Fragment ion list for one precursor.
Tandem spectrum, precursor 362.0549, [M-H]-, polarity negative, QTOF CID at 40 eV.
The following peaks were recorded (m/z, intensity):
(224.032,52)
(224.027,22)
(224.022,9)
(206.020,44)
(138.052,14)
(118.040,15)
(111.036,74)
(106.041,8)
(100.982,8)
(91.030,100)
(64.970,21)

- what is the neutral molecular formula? C14H16ClF2N3O2S
- Resolved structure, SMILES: Cn1cc(C(F)F)c(CNS(=O)(=O)CCc2cccc(Cl)c2)n1
